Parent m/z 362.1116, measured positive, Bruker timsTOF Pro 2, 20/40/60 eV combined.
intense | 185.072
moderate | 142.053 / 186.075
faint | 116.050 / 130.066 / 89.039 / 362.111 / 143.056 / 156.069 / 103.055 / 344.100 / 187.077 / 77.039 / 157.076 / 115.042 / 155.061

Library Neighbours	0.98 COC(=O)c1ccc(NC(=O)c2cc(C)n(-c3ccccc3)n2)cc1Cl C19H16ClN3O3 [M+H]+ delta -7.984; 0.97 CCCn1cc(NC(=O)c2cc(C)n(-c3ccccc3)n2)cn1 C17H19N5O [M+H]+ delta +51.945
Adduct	[M+H]+
Candidate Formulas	C13H26ClFNO3PS (-0.1 ppm), C18H14F3N3O2 (+1.4 ppm), C12H24FNO6S2 (+3.9 ppm), C10H15F4N5O5 (+9.4 ppm), C23H14F3N (-9.7 ppm); 103 CHNOPSFCl formulas within 10 ppm
Formula	C18H14F3N3O2
Smiles	Cc1cc(C(=O)Nc2ccc(OC(F)(F)F)cc2)nn1-c1ccccc1
